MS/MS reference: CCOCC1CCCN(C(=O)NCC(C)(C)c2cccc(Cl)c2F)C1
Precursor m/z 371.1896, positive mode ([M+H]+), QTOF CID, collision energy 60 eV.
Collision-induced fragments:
{"mzs": [98.0972,143.0064,144.1391,96.0815,81.0708,79.0555,124.0766,156.9855,107.0303,70.0662,157.0217,108.0382,88.0398,81.0578,69.0702,126.0911], "intensities": [100,99,19,16,8,5,5,4,4,4,3,3,3,2,2,2]}
Ion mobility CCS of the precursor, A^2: 178.8
